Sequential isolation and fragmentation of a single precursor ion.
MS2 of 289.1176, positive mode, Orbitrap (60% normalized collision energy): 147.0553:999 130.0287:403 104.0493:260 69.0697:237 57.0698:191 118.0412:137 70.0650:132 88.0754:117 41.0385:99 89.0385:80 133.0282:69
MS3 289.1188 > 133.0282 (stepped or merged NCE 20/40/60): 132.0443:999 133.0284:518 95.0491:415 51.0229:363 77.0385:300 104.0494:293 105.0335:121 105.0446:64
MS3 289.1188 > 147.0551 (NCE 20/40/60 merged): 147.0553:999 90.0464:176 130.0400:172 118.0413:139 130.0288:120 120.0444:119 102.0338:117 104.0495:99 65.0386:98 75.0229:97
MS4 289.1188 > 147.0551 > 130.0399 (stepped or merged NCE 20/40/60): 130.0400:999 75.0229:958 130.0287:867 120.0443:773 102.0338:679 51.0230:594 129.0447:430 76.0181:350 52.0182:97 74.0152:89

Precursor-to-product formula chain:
C15H17N2O4+ -(C7H12N2O2)-> C8H5O2+
C15H17N2O4+ -(C7H10O3)-> C8H7N2O+
Adduct: [M+H-H2O]+
Formula: C15H18N2O5
Smiles: O=C(O)CCCCCC(=O)NN=Cc1ccccc1C(=O)O
Name: IDE1
